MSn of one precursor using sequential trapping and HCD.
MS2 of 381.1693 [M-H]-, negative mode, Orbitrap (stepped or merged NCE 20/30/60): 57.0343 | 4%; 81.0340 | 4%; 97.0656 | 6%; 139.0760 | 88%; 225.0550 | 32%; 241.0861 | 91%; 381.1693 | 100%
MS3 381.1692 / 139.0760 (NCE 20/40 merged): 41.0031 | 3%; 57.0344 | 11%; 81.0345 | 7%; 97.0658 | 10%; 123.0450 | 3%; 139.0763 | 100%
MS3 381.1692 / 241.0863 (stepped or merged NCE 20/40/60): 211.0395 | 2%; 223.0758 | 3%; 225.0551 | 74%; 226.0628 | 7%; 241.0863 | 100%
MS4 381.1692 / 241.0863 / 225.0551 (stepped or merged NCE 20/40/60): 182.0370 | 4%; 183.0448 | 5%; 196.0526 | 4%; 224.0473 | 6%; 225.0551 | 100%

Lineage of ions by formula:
C23H25O5-, minus C15H14O3 gives C8H11O2-
C23H25O5-, minus C8H12O2 gives C15H13O3-, minus CH4 gives C14H9O3-
Formula: C23H26O5
Smiles: CC1(C)CC(=O)C2=C(C1)OC1=C(C(=O)CC(C)(C)C1)C2c1ccc(O)cc1O
